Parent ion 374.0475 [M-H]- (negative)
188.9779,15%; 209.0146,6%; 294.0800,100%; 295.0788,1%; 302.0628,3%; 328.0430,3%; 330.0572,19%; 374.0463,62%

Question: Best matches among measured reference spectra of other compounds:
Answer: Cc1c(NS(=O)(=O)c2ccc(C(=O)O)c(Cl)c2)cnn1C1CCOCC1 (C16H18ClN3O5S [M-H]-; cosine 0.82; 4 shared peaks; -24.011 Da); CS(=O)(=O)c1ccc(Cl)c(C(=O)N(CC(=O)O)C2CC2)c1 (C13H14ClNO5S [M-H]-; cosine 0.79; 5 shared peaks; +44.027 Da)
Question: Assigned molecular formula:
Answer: C15H18ClNO6S
Question: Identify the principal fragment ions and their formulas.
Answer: 330.0572 C14H17ClNO4S-, 302.0628 C13H17ClNO3S-, 294.0800 C14H16NO4S-, 188.9779 C7H6ClO2S-
Question: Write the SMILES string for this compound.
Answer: CS(=O)(=O)c1ccc(Cl)c(C(=O)N(CC(=O)O)C2CCOCC2)c1
Question: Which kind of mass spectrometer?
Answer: Bruker timsTOF Pro 2
Question: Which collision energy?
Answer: 20 eV
Question: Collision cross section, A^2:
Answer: 179.6
